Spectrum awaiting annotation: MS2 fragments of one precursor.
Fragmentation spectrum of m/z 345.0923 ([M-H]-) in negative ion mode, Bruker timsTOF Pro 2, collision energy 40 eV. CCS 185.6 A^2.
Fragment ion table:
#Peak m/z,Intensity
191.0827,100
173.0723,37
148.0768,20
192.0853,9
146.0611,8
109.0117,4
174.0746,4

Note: [M-H]- assumed; M = 345.0923 + 1.0073 = 346.0996 Da.
Elemental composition C17H18N2O4S (+2.5 ppm, RDBE 10), picked from 94 formulas within 10 ppm.
Given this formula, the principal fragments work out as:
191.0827 C10H11N2O2-, loss of C7H6O2S
173.0723 C10H9N2O-, loss of C7H8O3S
148.0768 C9H10NO-, loss of C8H7NO3S
146.0611 C9H8NO-, loss of C8H9NO3S
109.0117 C6H5S-, loss of C11H12N2O4
These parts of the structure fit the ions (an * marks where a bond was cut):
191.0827 *NC(=O)c1cc2c([nH]c1=O)CCCC2
148.0768 *c1cc2c([nH]c1=O)CCCC2
146.0611 *c1cc2c([nH]c1=O)CCCC2
109.0117 *CC(*)c1cccs1
Compound: c1ccsc1C(CC(=O)O)NC(=O)c1cc2c([nH]c1=O)CCCC2; Formula: C17H18N2O4S
